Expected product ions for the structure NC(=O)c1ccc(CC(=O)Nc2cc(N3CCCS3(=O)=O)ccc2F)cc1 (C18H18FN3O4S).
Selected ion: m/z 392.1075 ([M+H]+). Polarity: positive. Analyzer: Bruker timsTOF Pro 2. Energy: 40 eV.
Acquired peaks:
LOW ABUNDANCE, ≤ 5 %: m/z 134.060 [C8H8NO+], 145.075 [C9H9N2+]
LESS ABUNDANT, 5–30 %: m/z 91.055, 137.052 [C7H6FN2+], 139.067 [C7H8FN2+], 165.047 [C8H9N2S+], 165.083 [C9H10FN2+], 191.062 [C10H8FN2O+], 231.059 [C9H12FN2O2S+], 255.093 [C15H12FN2O+], 311.120 [C18H16FN2O2+]
ABUNDANT, > 30 %: m/z 119.050 [C8H7O+], 145.029, 283.089 [C16H15N2OS+], 375.081 [C18H16FN2O4S+]
Ion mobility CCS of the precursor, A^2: 179.3
